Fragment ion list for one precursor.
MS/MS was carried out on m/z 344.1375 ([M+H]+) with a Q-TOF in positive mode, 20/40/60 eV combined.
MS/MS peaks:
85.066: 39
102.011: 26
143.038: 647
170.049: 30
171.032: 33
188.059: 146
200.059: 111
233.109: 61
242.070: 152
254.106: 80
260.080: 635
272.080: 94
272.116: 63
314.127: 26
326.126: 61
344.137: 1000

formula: C15H22ClN3O4
smiles: Cc1nn(CC(=O)N(CCC(=O)O)C2CCOCC2)c(C)c1Cl
